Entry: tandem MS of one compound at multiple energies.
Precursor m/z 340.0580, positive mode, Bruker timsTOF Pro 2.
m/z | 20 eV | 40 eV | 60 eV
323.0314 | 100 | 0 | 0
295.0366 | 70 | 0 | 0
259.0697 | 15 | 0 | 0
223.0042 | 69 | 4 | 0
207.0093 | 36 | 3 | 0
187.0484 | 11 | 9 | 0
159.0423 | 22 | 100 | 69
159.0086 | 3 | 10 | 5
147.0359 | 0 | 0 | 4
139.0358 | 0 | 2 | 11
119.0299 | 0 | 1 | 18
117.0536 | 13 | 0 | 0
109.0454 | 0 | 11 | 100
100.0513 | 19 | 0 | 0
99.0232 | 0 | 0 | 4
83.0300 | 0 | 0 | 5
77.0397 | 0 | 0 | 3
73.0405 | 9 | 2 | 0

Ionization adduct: [M+H]+. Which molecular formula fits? C11H12F3N3O4S. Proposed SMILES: Cc1cc(C(F)(F)F)ccc1S(=O)(=O)NC(C(N)=O)C(N)=O. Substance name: 2-[2-methyl-4-(trifluoromethyl)benzenesulfonamido]propanediamide.
